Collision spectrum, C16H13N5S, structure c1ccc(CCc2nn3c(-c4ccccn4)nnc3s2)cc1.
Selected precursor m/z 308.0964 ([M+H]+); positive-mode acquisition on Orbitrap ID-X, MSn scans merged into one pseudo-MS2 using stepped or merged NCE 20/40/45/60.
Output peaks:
ABUNDANT (30-100%): m/z 105.0695 [C8H9+], 308.0962 [C16H14N5S+]
LESS ABUNDANT (5-30%): m/z 51.0229, 77.0384 [C6H5+], 78.0337 [C5H4N+], 79.0539 [C6H7+], 95.0490, 96.0442, 103.0540 [C8H7+], 105.0444, 128.0493, 130.0649, 146.0597
LOW ABUNDANCE (0-5%): m/z 75.0228 [C6H3+], 91.0539 [C7H7+], 145.0756, 217.0414 [C9H7N5S+], 249.1130
